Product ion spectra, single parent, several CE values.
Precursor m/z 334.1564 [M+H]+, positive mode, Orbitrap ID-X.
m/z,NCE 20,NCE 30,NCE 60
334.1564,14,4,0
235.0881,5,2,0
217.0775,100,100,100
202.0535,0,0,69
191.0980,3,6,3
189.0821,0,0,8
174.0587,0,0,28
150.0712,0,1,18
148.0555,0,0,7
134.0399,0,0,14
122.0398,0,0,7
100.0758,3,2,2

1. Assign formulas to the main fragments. 217.0775 C12H10FN2O+, 202.0535 C11H7FN2O+, 174.0587 C10H7FN2+
2. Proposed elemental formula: C17H20FN3O3
3. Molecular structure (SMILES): CCc1c(C(=O)NCC(C)CC(=O)O)cnn1-c1ccc(F)cc1
